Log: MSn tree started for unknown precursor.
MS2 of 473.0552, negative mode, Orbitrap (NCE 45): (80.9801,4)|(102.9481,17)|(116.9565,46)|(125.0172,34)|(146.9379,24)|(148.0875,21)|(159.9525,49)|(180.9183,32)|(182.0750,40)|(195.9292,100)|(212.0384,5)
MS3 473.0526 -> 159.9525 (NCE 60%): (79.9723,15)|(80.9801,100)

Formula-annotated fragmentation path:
C18H22ClN4O3S3- -(C14H20ClN3OS)-> C4H2NO2S2-
1. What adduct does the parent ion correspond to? [M-H]-
2. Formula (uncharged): C18H23ClN4O3S3
3. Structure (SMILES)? N1(S(=O)(=O)c2ccc(Cl)s2)CCC(C(=O)Nc2nc3c(s2)CN(CC)CC3)CC1
